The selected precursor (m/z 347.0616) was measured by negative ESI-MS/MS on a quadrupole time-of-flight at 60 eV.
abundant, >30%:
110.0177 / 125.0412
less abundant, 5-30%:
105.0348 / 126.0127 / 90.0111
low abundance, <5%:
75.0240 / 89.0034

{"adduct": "[M-H]-", "neutral_mass": "348.0692", "candidate_formulas": "C15H13FN4O3S (-1.0 ppm), C17H14ClFN2O3 (+3.4 ppm), C9H19Cl2FN6OS (-3.8 ppm), C22H14ClFO (-8.2 ppm); 119 CHNOPSFCl formulas within 10 ppm", "formula": "C15H13FN4O3S", "fragments": "125.0412 C7H6FO-; 105.0348 C7H5O-; 89.0034 C6HO-; 75.0240 C6H3-", "rdbe": "11", "smiles": "COc1ccc(S(=O)(=O)Nc2cc(-c3ccncc3)n[nH]2)cc1F"}
